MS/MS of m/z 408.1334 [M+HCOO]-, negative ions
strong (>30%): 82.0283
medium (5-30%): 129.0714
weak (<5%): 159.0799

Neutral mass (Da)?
363.1350
Possible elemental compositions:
C18H22ClN3O3 (+0.6 ppm), C14H15F2N9O (-4.3 ppm), C11H24F2N3O6P (-5.2 ppm), C18H25Cl2F2N (+5.5 ppm), C18H21NO7 (+9.3 ppm); 86 CHNOPSFCl formulas within 10 ppm
Candidate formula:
C18H22ClN3O3
Which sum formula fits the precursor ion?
C19H23ClN3O5-
Which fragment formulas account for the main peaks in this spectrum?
159.0799 C11H11O-; 129.0714 C10H9-; 82.0283 C4H4NO-
Substructures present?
urea; benzene ring; aryl chloride
What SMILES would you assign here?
Cc1cc(CNC(=O)NCC2(c3ccc(Cl)cc3)CCOCC2)no1
Which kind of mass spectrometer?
Bruker timsTOF Pro 2
CE:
60 eV
CCS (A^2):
208.4
